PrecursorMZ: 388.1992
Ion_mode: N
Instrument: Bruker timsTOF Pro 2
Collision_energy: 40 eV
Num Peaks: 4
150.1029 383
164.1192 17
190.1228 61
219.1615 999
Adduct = [M+HCOO]-
Neutral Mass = 343.2008
Precursor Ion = C19H26N5O4-
Fragments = 219.1615 C12H19N4-; 150.1029 C8H12N3-
Formula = C18H25N5O2
Rdbe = 9
Groups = urea; piperazine; furan; pyrimidine
Smiles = Cc1cc(N2CCN(C(=O)NCc3ccoc3)CC2)nc(C(C)C)n1
